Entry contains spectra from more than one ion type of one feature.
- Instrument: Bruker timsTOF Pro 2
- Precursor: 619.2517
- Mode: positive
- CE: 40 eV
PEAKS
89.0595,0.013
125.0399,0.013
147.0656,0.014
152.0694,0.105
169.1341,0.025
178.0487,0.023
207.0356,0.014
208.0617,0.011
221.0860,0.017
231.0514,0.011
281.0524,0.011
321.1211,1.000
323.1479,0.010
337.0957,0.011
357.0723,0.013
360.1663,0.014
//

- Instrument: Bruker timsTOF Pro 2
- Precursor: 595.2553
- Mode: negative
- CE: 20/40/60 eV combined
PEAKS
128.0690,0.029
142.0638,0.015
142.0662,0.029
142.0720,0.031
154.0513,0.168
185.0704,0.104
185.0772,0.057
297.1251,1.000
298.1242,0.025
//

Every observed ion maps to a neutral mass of 298.1312 from 619.2517 as [2M+Na]+; 298.1313 from 595.2553 as [2M-H]-.
Formula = C17H18N2O3
Fragments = from the [2M-H]- precursor, 297.1251 C17H17N2O3-; 185.0704 C11H9N2O-; 154.0513 C7H8NO3-
Smiles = O=C(NC1CCCC1C(=O)O)c1ccc(-c2ccccc2)[nH]1
